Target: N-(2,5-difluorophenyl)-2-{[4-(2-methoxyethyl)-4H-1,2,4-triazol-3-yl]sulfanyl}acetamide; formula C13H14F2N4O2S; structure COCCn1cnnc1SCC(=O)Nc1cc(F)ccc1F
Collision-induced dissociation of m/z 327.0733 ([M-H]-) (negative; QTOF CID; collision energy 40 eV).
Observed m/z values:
67.0300:8 94.0407:10 98.9898:7 99.0023:25 99.0562:11 99.9976:13 126.0133:100 126.0670:17 128.0318:6 136.0204:2 154.0088:2 158.0394:59 182.0077:3
